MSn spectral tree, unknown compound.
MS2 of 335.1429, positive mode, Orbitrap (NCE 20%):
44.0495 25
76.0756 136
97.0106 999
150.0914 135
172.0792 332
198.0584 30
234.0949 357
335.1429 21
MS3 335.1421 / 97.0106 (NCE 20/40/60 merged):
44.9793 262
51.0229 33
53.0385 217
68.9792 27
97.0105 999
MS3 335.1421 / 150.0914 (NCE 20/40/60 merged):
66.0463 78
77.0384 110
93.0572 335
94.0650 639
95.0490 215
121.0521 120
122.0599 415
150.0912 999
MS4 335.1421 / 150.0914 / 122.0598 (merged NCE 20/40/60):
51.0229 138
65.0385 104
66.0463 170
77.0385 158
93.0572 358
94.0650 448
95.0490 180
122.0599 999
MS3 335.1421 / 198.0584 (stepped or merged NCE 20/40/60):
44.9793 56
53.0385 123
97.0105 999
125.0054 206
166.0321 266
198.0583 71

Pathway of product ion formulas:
C17H23N2O3S+, minus C12H18N2O3 gives C5H5S+
C17H23N2O3S+, minus C8H11NO gives C9H12NO2S+
- Note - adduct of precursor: [M+H]+
- MolecularFormula: C17H22N2O3S
- Proposed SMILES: CCOc1ccccc1NC(=O)N(CCOC)Cc1ccsc1
